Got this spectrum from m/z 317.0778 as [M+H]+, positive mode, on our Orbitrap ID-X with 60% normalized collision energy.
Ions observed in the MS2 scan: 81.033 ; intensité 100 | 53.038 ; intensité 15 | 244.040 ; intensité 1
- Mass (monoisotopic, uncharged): 316.0704
- Possible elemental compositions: C9H18Cl2N4O4 (0.0 ppm), C16H16N2OS2 (+0.4 ppm), C10H13ClF4N4O (-2.8 ppm); 35 CHNOPSFCl formulas within 5 ppm
- Deduce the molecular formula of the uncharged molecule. C16H16N2OS2
- Annotate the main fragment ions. 81.033 C5H5O+, 53.038 C4H5+
- Name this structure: 4-[(2-furylmethyl)sulfanyl]-7-methyl-5,6,7,8-tetrahydro[1]benzothieno[2,3-d]pyrimidine
- Can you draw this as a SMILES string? c1(SCc2ccco2)ncnc2sc3c(c12)CCC(C)C3
